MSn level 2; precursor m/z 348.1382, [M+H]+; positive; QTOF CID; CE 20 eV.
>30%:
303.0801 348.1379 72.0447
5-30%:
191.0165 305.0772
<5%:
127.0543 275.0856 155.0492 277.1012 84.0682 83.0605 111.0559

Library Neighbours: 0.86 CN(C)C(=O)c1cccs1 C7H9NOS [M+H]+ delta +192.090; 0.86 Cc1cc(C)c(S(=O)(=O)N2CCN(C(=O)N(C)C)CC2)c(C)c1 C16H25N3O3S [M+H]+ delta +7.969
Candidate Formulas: C17H21N3O3S (+1.6 ppm), C12H16F3N7O2 (-2.4 ppm), C12H28Cl2N3O2P (+3.8 ppm), C17H21F4NS (-6.2 ppm), C17H24ClF2NS (+6.7 ppm); 72 CHNOPSFCl formulas within 10 ppm
Formula: C17H21N3O3S
Neutral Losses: C2H7N (dimethylamine or ethylamine) to 303.0801
Smiles: CN(C)C(=O)N1CCN(S(=O)(=O)c2ccc3ccccc3c2)CC1
